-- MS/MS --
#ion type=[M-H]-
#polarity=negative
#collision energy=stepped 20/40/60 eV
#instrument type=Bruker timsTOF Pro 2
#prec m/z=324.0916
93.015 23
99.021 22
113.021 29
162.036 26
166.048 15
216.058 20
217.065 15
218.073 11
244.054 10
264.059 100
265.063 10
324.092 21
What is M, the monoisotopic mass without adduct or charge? 325.0986. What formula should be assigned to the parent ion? C13H12F2N5O3-. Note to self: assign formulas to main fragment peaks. 166.048 C9H6F2N-, 162.036 C9H5FNO-, 113.021 C6H3F2-, 93.015 C6H2F-. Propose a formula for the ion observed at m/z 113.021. C6H3F2-. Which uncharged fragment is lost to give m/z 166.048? C4H6N4O3. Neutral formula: C13H13F2N5O3. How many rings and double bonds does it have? 9. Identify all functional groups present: ester, amide, methoxy, benzene ring, aryl fluoride. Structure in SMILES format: COC(=O)C(C)(NC(=O)Cn1cnnn1)c1cc(F)ccc1F. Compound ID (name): methyl 2-(2,5-difluorophenyl)-2-[2-(1H-1,2,3,4-tetrazol-1-yl)acetamido]propanoate.
